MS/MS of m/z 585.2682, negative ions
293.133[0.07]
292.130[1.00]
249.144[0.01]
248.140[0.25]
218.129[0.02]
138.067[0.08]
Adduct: [2M-H]-
Neutral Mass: 293.1376
Formula: C14H19N3O4
Fragments: 292.130 C14H18N3O4-, 248.140 C13H18N3O2-, 138.067 C6H8N3O-
Rdbe: 7
Smiles: CCc1cc(C(=O)N2CC3COCCC3(C(=O)O)C2)n[nH]1
Name: (3aS,7aS)-2-(5-ethyl-1H-pyrazole-3-carbonyl)-octahydropyrano[3,4-c]pyrrole-7a-carboxylic acid
Instrument: Bruker timsTOF Pro 2
Collision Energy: stepped 20/40/60 eV
Ccs: 238.2
